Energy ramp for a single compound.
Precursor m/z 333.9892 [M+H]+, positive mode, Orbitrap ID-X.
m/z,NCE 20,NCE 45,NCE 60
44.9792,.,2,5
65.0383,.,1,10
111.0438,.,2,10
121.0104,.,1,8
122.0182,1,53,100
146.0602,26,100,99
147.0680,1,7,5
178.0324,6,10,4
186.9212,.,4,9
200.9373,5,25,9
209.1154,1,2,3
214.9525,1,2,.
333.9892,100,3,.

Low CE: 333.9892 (C15H13BrNOS+) most intense. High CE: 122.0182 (C7H6S+) most intense.
FRAGMENTS: 200.9373 C7H6BrS+; 178.0324 C9H8NOS+; 146.0602 C9H8NO+; 122.0182 C7H6S+
FORMULA: C15H12BrNOS
NAME: 2-{2-[(4-bromophenyl)sulfanyl]ethyl}-1,3-benzoxazole
SMILES: Brc1ccc(SCCc2nc3ccccc3o2)cc1
